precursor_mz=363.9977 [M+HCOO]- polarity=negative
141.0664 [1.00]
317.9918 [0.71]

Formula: C10H14BrN3O2S
Smiles: CC(C)C(NC(=O)Nc1cscc1Br)C(N)=O
Instrument: Orbitrap ID-X
Collision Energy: NCE 15
